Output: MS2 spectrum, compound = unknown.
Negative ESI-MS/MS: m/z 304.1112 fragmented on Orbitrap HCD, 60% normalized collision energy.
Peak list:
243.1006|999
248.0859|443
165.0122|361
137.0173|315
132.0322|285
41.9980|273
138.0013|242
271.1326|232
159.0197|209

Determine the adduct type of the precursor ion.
[M-H]-
Uncharged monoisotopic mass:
305.1198
Ion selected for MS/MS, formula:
C15H18N3O2S-
Major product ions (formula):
271.1326 C15H17N3O2-, 248.0859 C12H14N3OS-, 243.1006 C13H13N3O2-, 165.0122 C7H5N2OS-, 138.0013 C6H4NOS-, 137.0173 C6H5N2S-, 132.0322 C7H4N2O-, 41.9980 CNO-
Which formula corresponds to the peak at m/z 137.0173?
C6H5N2S-
Which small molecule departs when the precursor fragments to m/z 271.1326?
HS
Structurally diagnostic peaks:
41.9980 = cyanate
Formula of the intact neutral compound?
C15H19N3O2S
Unsaturation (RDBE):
8
What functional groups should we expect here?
amide; lactam; thioether; pyridine
Write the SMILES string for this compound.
CCC1(CNC(=O)c2cnc3c(c2)NC(=O)CS3)CCC1
